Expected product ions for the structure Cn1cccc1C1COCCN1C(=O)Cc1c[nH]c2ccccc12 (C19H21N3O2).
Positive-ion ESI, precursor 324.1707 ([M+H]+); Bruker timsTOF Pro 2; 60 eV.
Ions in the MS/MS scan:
m/z (Th) | RA | Annotation
130.066 | 100 | C9H8N+
80.050 | 16 | C5H6N+
86.061 | 12 | C4H8NO+
108.045 | 5 | C6H6NO+
94.066 | 5 | C6H8N+
103.055 | 5 | 
77.039 | 3 | C6H5+
128.050 | 3 | C9H6N+
96.081 | 3 | C6H10N+
72.044 | 2 | C3H6NO+
CCS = 168.6
